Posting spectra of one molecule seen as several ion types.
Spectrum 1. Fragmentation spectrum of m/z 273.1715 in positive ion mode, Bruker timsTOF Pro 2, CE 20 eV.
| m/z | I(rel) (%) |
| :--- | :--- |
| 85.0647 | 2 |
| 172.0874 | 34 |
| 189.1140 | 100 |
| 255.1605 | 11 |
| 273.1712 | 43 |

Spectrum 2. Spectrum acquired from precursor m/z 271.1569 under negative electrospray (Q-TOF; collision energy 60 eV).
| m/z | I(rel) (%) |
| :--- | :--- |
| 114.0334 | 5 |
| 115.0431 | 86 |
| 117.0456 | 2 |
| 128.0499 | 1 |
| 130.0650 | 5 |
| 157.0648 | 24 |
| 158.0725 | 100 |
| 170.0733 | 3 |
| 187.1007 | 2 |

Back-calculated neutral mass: 272.1642 from 273.1715 as [M+H]+; 272.1642 from 271.1569 as [M-H]-.
{"formula": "C15H20N4O", "fragments": "from the [M+H]+ precursor, 255.1605 C15H19N4+, 189.1140 C10H13N4+, 172.0874 C10H10N3+", "smiles": "CC(C)CC(=O)NCCc1nc(-c2ccccc2)n[nH]1"}
